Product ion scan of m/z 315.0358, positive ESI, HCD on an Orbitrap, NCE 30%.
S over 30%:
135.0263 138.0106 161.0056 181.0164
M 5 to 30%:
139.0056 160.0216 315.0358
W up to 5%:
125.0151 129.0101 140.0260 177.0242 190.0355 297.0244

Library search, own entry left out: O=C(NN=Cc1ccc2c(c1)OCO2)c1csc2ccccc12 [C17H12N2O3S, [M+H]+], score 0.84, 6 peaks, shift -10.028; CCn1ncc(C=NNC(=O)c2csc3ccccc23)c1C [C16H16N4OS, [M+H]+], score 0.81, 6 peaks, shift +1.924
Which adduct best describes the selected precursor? [M+H]+
What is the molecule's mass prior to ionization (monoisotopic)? 314.0281
Based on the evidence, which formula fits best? C16H11ClN2OS
Substructure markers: 125.0151 = chlorobenzyl
Resolved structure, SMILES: N(N=Cc1cccc(Cl)c1)C(=O)c1csc2ccccc12
